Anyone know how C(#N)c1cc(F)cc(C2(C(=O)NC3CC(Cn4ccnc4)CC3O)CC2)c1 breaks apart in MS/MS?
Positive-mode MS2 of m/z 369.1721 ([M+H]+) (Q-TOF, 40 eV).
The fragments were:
STRONG: 160.0561
MEDIUM: 69.0455, 162.0721, 97.0656, 205.0777, 79.0551, 134.0407, 188.0510, 133.0453, 369.1729
WEAK: 158.0405, 140.0501, 77.0394, 283.1245
CCS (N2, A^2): 188.1
